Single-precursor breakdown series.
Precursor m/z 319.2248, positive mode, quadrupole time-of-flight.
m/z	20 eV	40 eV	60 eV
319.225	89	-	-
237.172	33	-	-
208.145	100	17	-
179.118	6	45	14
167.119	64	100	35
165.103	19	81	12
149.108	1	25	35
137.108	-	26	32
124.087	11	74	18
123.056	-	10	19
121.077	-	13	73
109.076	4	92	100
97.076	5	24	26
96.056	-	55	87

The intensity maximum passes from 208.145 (C11H18N3O+) at low energy to 109.076 (C6H9N2+) at high energy.
Selected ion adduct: [M+H]+
Exercise: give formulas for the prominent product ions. 208.145 C11H18N3O+, 179.118 C10H15N2O+, 167.119 C9H15N2O+, 165.103 C9H13N2O+, 149.108 C9H13N2+, 137.108 C8H13N2+, 124.087 C6H10N3+, 123.056 C6H7N2O+
What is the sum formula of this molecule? C16H26N6O
Can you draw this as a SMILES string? CCn1ccnc1C1OCCC1CNCc1c(C)nnn1CC
